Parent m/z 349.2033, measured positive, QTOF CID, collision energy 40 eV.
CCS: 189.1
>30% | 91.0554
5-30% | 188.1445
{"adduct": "[M+H]+", "formula": "C21H24N4O", "fragments": "188.1445 C13H18N+, 91.0554 C7H7+", "diagnostic_ions": "91.0554 = benzyl/tropylium", "smiles": "c1cccc(CN2CCC(N(C)C(=O)c3ccc(C#N)cn3)C(C)C2)c1"}
